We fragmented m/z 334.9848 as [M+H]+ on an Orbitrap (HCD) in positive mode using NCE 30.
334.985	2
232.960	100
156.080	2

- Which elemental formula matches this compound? C14H11BrN2OS
- In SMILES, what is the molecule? O=C(NC1=NCCS1)c1cccc2c(Br)cccc12
